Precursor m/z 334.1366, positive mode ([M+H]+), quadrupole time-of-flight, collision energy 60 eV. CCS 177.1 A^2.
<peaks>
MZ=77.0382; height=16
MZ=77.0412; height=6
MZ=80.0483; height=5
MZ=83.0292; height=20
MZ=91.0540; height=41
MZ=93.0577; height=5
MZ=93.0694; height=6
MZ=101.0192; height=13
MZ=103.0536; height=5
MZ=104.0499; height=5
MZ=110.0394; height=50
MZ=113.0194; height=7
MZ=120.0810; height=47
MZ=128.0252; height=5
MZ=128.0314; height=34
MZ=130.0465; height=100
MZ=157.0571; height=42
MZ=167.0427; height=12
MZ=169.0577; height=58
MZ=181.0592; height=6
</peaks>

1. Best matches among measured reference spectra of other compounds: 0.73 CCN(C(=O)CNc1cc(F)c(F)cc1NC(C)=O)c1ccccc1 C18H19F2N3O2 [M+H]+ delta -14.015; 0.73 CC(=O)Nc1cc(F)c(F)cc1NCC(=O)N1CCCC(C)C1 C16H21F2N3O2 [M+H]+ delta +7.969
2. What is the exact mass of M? 333.1289
3. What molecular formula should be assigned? C17H17F2N3O2
4. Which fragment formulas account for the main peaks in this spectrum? 169.0577 C8H7F2N2+, 130.0465 C6H6F2N+, 110.0394 C6H5FN+
5. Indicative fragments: 77.0382 = phenyl
6. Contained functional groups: amide, aniline nitrogen, benzene ring, aryl fluoride
7. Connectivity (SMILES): CC(=O)Nc1cc(F)c(F)cc1NCC(=O)Nc1ccc(C)cc1
